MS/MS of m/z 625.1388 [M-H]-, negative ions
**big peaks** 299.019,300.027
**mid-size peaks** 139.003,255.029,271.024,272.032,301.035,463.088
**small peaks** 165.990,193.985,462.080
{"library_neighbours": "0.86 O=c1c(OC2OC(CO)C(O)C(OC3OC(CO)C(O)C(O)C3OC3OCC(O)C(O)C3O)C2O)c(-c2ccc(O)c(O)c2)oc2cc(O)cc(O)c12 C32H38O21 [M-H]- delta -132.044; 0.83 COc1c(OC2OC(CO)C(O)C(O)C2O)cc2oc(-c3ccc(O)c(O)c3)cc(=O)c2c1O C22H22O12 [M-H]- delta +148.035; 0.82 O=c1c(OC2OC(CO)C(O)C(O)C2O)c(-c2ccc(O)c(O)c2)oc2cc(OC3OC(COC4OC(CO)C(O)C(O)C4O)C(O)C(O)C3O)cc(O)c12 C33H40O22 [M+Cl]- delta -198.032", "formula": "C27H30O17", "np_class": "Shikimates and Phenylpropanoids / Flavonoids", "name": "Linocinamarin", "smiles": "O=c1c(OC2OC(CO)C(O)C(O)C2O)c(-c2ccc(O)cc2)oc2c(OC3OC(CO)C(O)C(O)C3O)c(O)cc(O)c12", "instrument": "Orbitrap ID-X", "collision_energy": "45% (normalized)"}
